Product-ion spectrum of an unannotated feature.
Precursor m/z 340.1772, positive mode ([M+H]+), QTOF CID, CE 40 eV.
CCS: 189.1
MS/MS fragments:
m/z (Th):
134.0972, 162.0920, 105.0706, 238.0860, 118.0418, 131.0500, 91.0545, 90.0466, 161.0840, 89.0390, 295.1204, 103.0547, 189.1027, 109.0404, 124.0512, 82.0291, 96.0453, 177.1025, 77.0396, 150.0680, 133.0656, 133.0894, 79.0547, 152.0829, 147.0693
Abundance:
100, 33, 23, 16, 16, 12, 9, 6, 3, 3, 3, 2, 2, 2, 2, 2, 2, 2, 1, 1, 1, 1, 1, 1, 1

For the [M+H]+ case the neutral comes to 340.1772 - 1.0073 = 339.1699 Da.
Of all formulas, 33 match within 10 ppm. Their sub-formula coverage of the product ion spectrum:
C18H21N5O2 +1.2 ppm, 99%
C18H29NOS2 +2.6 ppm, 95%
C17H25NO6 +5.1 ppm, 96%
Checked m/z 189.1027 again - fits C11H13N2O+ under C18H21N5O2, nothing fits under C17H25NO6.
Given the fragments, C18H21N5O2 is the most plausible formula (+1.2 ppm; RDBE 11).
Top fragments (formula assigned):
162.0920 C10H12NO+, loss of C8H10N4O
161.0840 C8H9N4+, loss of C10H13NO2
134.0972 C9H12N+, loss of C9H10N4O2
131.0500 C9H7O+, loss of C9H15N5O
118.0418 C6H4N3+, loss of C12H18N2O2
91.0545 C7H7+, loss of C11H15N5O2; benzyl/tropylium
90.0466 C7H6+, loss of C11H16N5O2
Formula C18H21N5O2 - structure CCN(Cc1ccc(C(=O)N(C)C)cc1)c1ncnc2onc(C)c12.
